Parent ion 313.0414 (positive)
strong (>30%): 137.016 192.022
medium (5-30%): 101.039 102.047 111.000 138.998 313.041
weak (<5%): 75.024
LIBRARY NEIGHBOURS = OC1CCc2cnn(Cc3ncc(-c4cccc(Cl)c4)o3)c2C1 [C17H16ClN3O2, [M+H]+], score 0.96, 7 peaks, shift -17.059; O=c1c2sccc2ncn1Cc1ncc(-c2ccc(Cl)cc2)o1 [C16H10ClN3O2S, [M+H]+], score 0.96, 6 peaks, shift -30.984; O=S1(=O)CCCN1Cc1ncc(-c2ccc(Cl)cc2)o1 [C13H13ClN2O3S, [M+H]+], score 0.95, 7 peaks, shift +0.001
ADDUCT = [M+H]+
NEUTRAL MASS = 312.0335
CANDIDATE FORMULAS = C13H13ClN2O3S (+1.9 ppm), C9H17ClF3O2PS (+4.4 ppm), C11H9F5N2OS (-4.7 ppm); 92 CHNOPSFCl formulas within 10 ppm
FORMULA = C13H13ClN2O3S
PRECURSOR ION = C13H14ClN2O3S+
FRAGMENTS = 192.022 C10H7ClNO+
SMILES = c1ccc(Cl)cc1-c1cnc(CN2CCCS2(=O)=O)o1
NAME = 2-{[5-(3-chlorophenyl)-1,3-oxazol-2-yl]methyl}-1lambda6,2-thiazolidine-1,1-dione
INSTRUMENT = Bruker timsTOF Pro 2
COLLISION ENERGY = stepped 20/40/60 eV
CCS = 171.0
